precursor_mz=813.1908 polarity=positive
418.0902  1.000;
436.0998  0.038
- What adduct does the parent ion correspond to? [2M+Na]+
- Which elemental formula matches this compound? C17H13F4N5O2
- Instrument: Bruker timsTOF Pro 2
- CE: 40 eV
- Collision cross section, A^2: 262.0
